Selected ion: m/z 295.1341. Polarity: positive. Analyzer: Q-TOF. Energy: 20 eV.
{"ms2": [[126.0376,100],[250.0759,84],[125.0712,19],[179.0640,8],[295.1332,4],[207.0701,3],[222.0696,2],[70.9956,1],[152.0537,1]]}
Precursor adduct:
[M+H]+
Possible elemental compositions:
C12H24ClN2O2P (+1.5 ppm), C12H18N6OS (+1.8 ppm), C17H20F2S (+4.9 ppm), C13H19N4O2P (+7.7 ppm); 30 CHNOPSFCl formulas within 10 ppm
Anyone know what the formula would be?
C12H18N6OS
Which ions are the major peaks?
250.0759 C10H12N5OS+, 126.0376 C6H8NS+
Neutral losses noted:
C2H7N (dimethylamine or ethylamine) to 250.0759
Candidate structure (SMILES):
CCc1nc(Cn2cc(CNC(=O)N(C)C)nn2)cs1
